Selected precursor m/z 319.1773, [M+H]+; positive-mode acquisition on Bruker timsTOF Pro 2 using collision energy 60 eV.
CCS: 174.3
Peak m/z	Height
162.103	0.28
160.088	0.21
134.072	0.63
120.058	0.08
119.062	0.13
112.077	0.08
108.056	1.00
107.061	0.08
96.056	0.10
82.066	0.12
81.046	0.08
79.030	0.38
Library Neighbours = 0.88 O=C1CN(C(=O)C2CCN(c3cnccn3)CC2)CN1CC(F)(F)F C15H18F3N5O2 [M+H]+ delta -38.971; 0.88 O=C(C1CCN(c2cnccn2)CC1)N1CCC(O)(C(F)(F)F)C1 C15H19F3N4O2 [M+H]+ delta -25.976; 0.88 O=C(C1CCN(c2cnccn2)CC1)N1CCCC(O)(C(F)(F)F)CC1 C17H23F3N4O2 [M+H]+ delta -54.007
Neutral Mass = 318.1692
Candidate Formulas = C16H22N4O3 (+2.6 ppm), C14H24F2N4S (+3.3 ppm), C13H26ClF3N2O (+4.6 ppm), C13H23F5N2O (-9.5 ppm); 23 CHNOPSFCl formulas within 10 ppm
Formula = C16H22N4O3
Name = 3-methyl-1-[1-(pyrazin-2-yl)piperidine-4-carbonyl]pyrrolidine-3-carboxylic acid
Smiles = CC1(C(=O)O)CCN(C(=O)C2CCN(c3cnccn3)CC2)C1
